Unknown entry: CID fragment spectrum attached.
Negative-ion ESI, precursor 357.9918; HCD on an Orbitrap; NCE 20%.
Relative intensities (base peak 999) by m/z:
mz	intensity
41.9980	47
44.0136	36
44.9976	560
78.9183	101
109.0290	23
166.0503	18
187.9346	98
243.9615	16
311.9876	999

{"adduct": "[M+HCOO]-", "neutral_mass": "312.9950", "precursor_ion": "C13H13BrNO6-", "fragments": "311.9876 C12H11BrNO4-, 187.9346 C5H3BrNO2-, 78.9183 Br-, 44.0136 CH2NO-, 41.9980 CNO-", "neutral_losses": "CH2O2 (formic acid from the adduct) to 311.9876", "diagnostic_ions": "78.9183 = bromide, 41.9980 = cyanate", "formula": "C12H12BrNO4", "rdbe": "7", "groups": "amide, alcohol, furan, aryl bromide", "smiles": "O=C(NCCC(O)c1ccco1)c1ccc(Br)o1"}
